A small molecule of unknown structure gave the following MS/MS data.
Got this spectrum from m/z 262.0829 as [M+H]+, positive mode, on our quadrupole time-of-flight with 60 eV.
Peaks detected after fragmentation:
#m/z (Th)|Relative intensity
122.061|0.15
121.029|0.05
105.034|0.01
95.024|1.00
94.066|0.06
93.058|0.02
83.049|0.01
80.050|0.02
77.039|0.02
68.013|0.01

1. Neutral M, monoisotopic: 261.0750
2. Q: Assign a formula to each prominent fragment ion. 122.061 C7H8NO+; 121.029 C7H5O2+; 95.024 C4H3N2O+; 94.066 C6H8N+
3. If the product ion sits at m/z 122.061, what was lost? C5H4N2O3
4. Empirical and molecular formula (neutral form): C12H11N3O4
5. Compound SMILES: O=C(O)C1c2ccoc2CCN1C(=O)c1cn[nH]c1
